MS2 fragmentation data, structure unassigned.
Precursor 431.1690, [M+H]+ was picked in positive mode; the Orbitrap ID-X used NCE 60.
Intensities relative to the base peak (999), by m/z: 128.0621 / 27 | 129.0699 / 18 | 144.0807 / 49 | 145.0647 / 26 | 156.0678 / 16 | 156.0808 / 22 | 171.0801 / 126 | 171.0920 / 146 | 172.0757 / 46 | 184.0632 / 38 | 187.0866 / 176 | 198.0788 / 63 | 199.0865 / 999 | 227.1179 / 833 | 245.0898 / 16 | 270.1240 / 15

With [M+H]+ as the ion type, we get M = 431.1690 - 1.0073 = 430.1617.
Taking C22H21F3N4O2 from the 94 candidates at 5 ppm (+0.1 ppm error, RDBE 13).
Formulas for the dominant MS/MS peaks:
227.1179 C14H15N2O+, loss of C8H7F3N2O
199.0865 C12H11N2O+, loss of C10H11F3N2O
198.0788 C12H10N2O+, loss of C10H12F3N2O
187.0866 C11H11N2O+, loss of C11H11F3N2O
184.0632 C11H8N2O+, loss of C11H14F3N2O
171.0920 C11H11N2+, loss of C11H11F3N2O2
Fragment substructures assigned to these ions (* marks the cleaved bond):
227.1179 *CCCn1nc(-c2ccc(C)cc2)ccc1=O
199.0865 *Cn1nc(-c2ccc(C)cc2)ccc1=O
198.0788 *Cn1nc(-c2ccc(C)cc2)ccc1=O
187.0866 *n1nc(-c2ccc(C)cc2)ccc1=O
Compound: Cc1ccc(-c2ccc(=O)n(CCCNC(=O)Nc3cccc(C(F)(F)F)c3)n2)cc1; Formula: C22H21F3N4O2
